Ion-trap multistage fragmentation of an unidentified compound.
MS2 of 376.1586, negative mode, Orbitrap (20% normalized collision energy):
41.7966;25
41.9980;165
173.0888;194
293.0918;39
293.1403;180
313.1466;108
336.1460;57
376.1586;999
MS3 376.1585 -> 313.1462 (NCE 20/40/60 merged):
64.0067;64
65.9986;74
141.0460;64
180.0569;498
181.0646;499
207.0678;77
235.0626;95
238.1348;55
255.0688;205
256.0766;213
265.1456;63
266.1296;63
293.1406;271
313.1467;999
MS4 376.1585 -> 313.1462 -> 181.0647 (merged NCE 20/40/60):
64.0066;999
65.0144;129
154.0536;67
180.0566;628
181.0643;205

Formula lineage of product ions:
C18H20F2N5O2- -(CH2FNO)-> C17H18FN4O-
Question: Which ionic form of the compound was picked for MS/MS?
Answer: [M-H]-
Question: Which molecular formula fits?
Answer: C18H21F2N5O2
Question: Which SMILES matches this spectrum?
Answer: CC(C)Cn1ncc(C(=O)Nc2ccc3c(c2)CCN3C(N)=O)c1C(F)F
